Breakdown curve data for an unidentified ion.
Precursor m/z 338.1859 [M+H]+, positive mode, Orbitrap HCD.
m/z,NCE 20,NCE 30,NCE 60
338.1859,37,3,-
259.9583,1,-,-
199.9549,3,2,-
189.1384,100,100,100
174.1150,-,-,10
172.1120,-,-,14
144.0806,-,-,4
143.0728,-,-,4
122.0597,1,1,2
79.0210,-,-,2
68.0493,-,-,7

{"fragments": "189.1384 C12H17N2+, 174.1150 C11H14N2+, 172.1120 C12H14N+", "formula": "C20H23N3O2", "smiles": "c1(N(C(=O)Nc2ccccc2OC)C2=NCCC2)ccc(CC)cc1"}
